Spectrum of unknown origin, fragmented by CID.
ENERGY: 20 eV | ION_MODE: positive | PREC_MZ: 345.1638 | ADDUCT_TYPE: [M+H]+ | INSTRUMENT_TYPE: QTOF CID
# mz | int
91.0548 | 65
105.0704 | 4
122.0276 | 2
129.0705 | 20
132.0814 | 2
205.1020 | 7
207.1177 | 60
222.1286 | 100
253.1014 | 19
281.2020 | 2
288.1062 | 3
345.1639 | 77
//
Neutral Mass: 344.1558
Precursor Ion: C19H25N2O2S+
Fragments: 288.1062 C16H18NO2S+; 253.1014 C12H17N2O2S+; 222.1286 C16H16N+; 207.1177 C16H15+; 205.1020 C16H13+; 129.0705 C10H9+; 105.0704 C8H9+; 91.0548 C7H7+
Neutral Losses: C7H8 (toluene) to 253.1014
Diagnostic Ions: 91.0548 = benzyl/tropylium
Formula: C19H24N2O2S
Rdbe: 9
Groups: sulfonamide; benzene ring
Smiles: CCN(C)S(=O)(=O)N1CCc2ccccc2C1Cc1ccccc1
